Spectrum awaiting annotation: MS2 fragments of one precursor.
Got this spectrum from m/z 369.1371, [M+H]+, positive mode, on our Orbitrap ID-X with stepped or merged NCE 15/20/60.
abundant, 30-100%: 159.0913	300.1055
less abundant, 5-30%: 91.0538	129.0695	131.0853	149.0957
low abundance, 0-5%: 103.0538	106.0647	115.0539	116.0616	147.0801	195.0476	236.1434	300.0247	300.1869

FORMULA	C19H20N4O2S
SMILES	O=S(=O)(Nc1ccc(Cn2cncn2)cc1)c1ccc2c(c1)CCCC2
NAME	N-{4-[(1H-1,2,4-TRIAZOL-1-YL)METHYL]PHENYL}-5,6,7,8-TETRAHYDRONAPHTHALENE-2-SULFONAMIDE
